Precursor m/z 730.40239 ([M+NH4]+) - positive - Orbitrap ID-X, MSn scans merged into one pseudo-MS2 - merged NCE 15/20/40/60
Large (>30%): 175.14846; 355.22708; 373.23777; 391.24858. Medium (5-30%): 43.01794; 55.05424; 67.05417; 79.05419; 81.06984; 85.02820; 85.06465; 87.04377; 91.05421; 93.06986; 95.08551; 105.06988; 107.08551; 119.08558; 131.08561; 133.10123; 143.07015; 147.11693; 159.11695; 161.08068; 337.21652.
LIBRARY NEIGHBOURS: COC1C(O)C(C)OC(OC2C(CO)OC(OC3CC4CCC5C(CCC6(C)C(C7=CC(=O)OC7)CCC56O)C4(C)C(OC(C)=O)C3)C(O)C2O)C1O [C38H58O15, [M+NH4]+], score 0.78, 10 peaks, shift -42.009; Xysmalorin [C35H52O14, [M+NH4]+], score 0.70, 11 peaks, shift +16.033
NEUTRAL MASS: 712.3670
FORMULA: C36H56O14
RDBE: 9
CLASS: Steroids and steroid derivatives / Steroid lactones
NP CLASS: Terpenoids > Steroids > Cardenolides
GROUPS: lactone; alcohol; methoxy; glycoside; steroid-type tetracycle
NAME: Acobioside a
SMILES: COC1C(O)C(OC2CC(O)C3(C)C(CCC4C3CCC3(C)C(C5=CC(=O)OC5)CCC43O)C2)OC(C)C1OC1OC(CO)C(O)C(O)C1O
REPORTED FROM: Acokanthera oblongifolia
